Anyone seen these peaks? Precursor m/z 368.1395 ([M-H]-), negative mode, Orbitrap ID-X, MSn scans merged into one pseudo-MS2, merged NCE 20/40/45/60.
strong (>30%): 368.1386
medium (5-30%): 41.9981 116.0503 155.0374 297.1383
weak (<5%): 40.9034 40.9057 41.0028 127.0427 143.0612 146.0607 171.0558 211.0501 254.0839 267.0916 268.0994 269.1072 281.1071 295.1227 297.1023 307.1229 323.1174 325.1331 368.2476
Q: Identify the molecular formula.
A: C23H19N3O2
Q: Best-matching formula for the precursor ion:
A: C23H18N3O2-
Q: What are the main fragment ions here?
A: 297.1383 C21H17N2-; 116.0503 C8H6N-; 41.9981 CNO-
Q: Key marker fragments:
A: 41.9981 = cyanate
Q: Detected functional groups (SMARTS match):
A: imide; benzene ring; indole
Q: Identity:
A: Tivantinib
Q: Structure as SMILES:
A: O=C1NC(=O)C(c2cn3c4c(cccc24)CCC3)C1c1c[nH]c2ccccc12
